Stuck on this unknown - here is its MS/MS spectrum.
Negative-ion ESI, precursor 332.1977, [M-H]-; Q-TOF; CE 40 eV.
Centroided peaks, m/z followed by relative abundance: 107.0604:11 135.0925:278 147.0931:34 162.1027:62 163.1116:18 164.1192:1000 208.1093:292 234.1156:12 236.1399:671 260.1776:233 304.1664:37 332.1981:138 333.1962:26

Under [M-H]-, neutral M equals 332.1977 + 1.0073 = 333.2050 Da.
We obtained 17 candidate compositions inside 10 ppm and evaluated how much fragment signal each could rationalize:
C18H27N3O3 -0.8 ppm, 99%
C12H28N7O2P +2.3 ppm, 99%
C14H23N9O +7.3 ppm, 99%
Explained-intensity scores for C18H27N3O3 and C14H23N9O are indistinguishable; the molecular formula is C18H27N3O3 (-0.8 ppm, RDBE 7).
Explaining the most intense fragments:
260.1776 C15H22N3O-, loss of C3H4O2
236.1399 C12H18N3O2-, loss of C6H8O
208.1093 C10H14N3O2-, loss of C8H12O
164.1192 C9H14N3-, loss of C9H12O3
135.0925 C8H11N2-, loss of C10H15NO3
Substructures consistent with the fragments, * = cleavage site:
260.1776 *c1[nH]c(C2CCN(C(=O)C3CC3(C)C)CC2)nc1C
236.1399 *N1CCC(c2nc(C)c(C(=O)OCC)[nH]2)CC1
208.1093 *OC(=O)c1[nH]c(C2CCN(*)CC2)nc1C
164.1192 *c1[nH]c(C2CCN(*)CC2)nc1C
Correct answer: CCOC(=O)c1[nH]c(C2CCN(C(=O)C3CC3(C)C)CC2)nc1C with formula C18H27N3O3
